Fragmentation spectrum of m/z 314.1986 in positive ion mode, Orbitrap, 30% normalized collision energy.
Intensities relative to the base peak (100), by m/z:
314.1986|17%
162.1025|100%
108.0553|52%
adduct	[M+H]+
formula	C17H23N5O
precursor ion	C17H24N5O+
fragments	162.1025 C9H12N3+; 108.0553 C5H6N3+
smiles	CC(C)(C)c1ccc(OCC2CCN(c3cnccn3)C2)nn1
